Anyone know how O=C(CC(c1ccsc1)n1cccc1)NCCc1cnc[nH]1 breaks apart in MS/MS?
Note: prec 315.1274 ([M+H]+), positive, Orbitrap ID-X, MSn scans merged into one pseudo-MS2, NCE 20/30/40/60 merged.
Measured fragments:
**strong (>30%)** 68.049, 95.060, 138.066, 248.085
**medium (5-30%)** 41.039, 65.039, 82.052, 109.011, 112.087, 137.005, 315.128
**weak (<5%)** 54.034, 67.042, 81.045, 162.037, 230.075
